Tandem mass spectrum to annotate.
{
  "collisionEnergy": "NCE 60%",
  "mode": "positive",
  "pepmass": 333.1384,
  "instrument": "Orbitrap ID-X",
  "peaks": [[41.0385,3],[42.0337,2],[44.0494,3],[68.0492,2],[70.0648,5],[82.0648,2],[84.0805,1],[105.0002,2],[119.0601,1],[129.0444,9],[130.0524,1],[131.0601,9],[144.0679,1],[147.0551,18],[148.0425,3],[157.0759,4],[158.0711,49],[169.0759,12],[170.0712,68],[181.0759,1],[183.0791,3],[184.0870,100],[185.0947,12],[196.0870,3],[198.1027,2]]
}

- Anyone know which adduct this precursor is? [M+H]+
- What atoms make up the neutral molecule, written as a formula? C16H20N4O2S
- Tentative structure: n1cc(N2CC(CN(C)S(=O)(=O)C3CC3)C2)nc2ccccc12
